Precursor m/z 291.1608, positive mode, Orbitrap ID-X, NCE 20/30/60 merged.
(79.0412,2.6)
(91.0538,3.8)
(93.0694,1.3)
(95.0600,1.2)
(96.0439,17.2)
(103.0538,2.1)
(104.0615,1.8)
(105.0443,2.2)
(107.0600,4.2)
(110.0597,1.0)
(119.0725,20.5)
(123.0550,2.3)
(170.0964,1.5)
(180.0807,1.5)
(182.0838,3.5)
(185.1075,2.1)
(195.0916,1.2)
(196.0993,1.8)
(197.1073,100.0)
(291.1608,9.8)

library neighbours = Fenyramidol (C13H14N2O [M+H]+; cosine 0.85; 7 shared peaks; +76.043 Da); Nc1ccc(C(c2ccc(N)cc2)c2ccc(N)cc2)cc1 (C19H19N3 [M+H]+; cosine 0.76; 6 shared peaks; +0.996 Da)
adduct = [M+H]+
formula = C18H18N4
precursor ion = C18H19N4+
fragments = 197.1073 C13H13N2+, 182.0838 C12H10N2+, 119.0725 C8H9N+, 107.0600 C6H7N2+, 91.0538 C7H7+
diagnostic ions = 91.0538 = benzyl/tropylium
class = Benzenoids > Benzene and substituted derivatives > Benzylamines
groups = benzene ring, pyridine
smiles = c1cc(CNc2ccccn2)ccc1CNc1ccccn1
